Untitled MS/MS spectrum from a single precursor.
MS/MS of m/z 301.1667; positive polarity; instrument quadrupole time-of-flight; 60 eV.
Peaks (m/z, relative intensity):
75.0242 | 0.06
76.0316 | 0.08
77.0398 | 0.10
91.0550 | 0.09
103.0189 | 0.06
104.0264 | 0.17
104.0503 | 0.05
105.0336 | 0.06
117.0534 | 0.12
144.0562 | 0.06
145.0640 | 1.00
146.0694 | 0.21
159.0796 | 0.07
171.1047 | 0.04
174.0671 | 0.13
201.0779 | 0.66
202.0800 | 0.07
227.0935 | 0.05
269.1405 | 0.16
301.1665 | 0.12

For [M+H]+ the neutral molecule weighs 301.1667 - 1.0073 = 300.1594.
Formula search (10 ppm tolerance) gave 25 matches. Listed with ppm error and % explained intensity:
C8H22ClFN8O +1.7 ppm, 43%
C16H20N4O2 +2.7 ppm, 73%
C11H20F4N4O +7.0 ppm, 40%
C9H17FN10O +7.8 ppm, 63%
C11H18F2N8 -9.4 ppm, 35%
On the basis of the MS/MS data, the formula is C16H20N4O2 (+2.7 ppm; 9 rings and double bonds).
Identify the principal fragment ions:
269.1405 C15H17N4O+, loss of CH4O
201.0779 C10H9N4O+, loss of C6H12O
174.0671 C9H8N3O+, loss of C7H13NO
145.0640 C10H9O+, loss of C6H12N4O
91.0550 C7H7+, loss of C9H14N4O2
77.0398 C6H5+, loss of C10H16N4O2; phenyl
76.0316 C6H4+, loss of C10H17N4O2
Substructures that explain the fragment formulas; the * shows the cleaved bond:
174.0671 *C(=O)c1ccc(-n2cnnc2)cc1
77.0398 *c1ccc(*)cc1
76.0316 *c1ccc(*)cc1
Spectrum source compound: CC1(C)CN(C(=O)c2ccc(-n3cnnc3)cc2)CCC1O, C16H20N4O2.
Stereoisomers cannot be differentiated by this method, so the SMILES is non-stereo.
